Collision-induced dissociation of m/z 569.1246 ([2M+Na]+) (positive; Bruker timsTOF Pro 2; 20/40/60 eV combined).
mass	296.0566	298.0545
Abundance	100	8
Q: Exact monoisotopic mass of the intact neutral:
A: 273.0671
Q: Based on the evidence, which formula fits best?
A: C11H15NO5S
